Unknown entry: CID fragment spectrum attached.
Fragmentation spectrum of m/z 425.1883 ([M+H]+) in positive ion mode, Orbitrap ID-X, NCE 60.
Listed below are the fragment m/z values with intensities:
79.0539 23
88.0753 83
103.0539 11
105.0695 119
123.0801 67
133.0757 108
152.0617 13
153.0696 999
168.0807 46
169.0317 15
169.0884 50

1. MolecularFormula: C24H28N2O3S
2. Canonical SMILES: Cc1ccc(S(=O)(=O)NCC(c2cccc3ccccc23)N2CCOCC2)cc1C
